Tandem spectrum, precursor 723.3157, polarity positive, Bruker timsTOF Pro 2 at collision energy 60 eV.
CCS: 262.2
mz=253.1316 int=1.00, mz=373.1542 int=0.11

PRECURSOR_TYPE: [2M+Na]+
Neutral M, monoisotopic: 350.1630
Deduce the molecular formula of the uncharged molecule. C21H22N2O3
Elemental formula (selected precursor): C42H44N4NaO6+
What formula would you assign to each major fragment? 253.1316 C14H18N2NaO+
Compound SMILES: c1cccc(O)c1C(=O)N1CCCC1C(=O)N1CCc2c(C)cccc21
Compound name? 2-[2-(4-methyl-2,3-dihydro-1H-indole-1-carbonyl)pyrrolidine-1-carbonyl]phenol
